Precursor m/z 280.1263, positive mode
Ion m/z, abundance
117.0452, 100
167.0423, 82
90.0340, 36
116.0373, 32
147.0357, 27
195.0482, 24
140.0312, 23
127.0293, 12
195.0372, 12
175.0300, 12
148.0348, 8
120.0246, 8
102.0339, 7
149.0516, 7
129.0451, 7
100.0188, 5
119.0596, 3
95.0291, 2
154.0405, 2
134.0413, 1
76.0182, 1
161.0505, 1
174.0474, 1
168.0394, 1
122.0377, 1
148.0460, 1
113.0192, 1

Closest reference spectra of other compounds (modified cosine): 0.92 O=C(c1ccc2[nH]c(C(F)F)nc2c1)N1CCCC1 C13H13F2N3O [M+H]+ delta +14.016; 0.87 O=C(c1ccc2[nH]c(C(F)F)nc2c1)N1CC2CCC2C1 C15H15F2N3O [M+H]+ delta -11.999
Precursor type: [M+H]+
Anyone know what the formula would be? C14H15F2N3O
What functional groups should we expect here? amide, benzene ring, imidazole
Structural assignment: CCC1CCN1C(=O)c1ccc2[nH]c(C(F)F)nc2c1
Instrument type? Bruker timsTOF Pro 2
Collision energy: 60 eV
CCS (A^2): 163.2
